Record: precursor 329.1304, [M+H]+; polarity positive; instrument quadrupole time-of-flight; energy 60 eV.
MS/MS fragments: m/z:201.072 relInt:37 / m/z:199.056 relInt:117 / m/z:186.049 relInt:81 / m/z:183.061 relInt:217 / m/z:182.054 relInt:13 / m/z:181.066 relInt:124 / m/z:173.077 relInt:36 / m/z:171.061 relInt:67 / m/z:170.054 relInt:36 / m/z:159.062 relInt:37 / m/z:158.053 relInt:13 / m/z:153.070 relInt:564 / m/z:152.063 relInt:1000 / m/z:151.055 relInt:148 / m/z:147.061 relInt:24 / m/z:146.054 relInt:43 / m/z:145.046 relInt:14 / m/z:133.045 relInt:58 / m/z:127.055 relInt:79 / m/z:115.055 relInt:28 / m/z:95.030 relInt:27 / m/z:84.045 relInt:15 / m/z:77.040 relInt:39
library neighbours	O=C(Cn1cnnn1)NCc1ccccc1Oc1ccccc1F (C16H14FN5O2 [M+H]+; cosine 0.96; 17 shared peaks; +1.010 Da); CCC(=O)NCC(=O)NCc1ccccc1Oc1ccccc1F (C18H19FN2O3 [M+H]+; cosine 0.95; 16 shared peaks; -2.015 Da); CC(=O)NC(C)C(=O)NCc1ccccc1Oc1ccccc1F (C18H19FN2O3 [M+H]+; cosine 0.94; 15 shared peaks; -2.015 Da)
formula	C18H17FN2O3
smiles	O=C1CCC(C(=O)NCc2ccccc2Oc2ccccc2F)N1
